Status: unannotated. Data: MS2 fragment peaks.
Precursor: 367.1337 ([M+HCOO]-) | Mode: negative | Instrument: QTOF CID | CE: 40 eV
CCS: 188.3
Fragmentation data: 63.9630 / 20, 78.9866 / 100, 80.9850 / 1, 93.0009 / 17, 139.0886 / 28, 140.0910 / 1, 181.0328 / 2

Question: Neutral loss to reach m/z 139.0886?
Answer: C10H12O4S
Question: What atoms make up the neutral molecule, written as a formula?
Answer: C16H22N2O3S
Question: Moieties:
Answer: sulfone; urea; benzene ring
Question: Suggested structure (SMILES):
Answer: O=S(C)(=O)CC(NC(=O)NC1C=CCCC1)c1ccccc1
